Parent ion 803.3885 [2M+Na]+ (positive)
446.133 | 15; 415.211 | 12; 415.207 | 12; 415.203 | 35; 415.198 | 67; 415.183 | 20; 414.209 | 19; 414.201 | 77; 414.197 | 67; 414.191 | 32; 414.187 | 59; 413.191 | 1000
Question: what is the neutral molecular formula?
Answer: C18H26N6O4
Question: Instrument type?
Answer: Bruker timsTOF Pro 2
Question: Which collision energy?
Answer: 40 eV
